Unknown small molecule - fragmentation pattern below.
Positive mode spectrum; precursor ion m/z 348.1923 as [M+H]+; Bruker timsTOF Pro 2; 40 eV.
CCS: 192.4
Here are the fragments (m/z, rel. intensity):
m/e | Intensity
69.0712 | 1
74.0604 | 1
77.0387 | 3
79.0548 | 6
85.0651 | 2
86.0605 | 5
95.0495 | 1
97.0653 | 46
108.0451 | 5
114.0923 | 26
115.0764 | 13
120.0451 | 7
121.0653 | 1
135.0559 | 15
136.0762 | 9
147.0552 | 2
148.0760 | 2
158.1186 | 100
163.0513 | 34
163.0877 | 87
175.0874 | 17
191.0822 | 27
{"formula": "C18H25N3O4", "smiles": "N(C)(Cc1nc(-c2ccc(OCC)cc2)no1)C1(CO)CCOCC1"}
